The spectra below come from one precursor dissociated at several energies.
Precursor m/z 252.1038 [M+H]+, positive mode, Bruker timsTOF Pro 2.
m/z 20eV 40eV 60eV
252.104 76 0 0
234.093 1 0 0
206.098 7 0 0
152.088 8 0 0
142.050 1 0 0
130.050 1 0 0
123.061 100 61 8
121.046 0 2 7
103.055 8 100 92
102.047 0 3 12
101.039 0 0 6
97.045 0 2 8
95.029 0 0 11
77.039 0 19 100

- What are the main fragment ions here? 123.061 C8H8F+, 103.055 C8H7+, 102.047 C8H6+, 95.029 C6H4F+
- Composition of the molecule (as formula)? C13H14FNO3
- Structure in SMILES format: O=C(O)C1CC(=O)N(CCc2ccc(F)cc2)C1
